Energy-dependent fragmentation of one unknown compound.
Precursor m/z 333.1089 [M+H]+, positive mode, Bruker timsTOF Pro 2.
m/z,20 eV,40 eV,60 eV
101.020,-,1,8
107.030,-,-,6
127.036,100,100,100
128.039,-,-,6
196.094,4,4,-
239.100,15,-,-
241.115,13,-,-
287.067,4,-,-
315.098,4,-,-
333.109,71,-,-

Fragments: 241.115 C12H15F2N2O+, 239.100 C12H13F2N2O+, 127.036 C7H5F2+
Formula: C14H18F2N2O3S
Smiles: CCS(=O)(=O)NC1CCCN(Cc2ccc(F)cc2F)C1=O
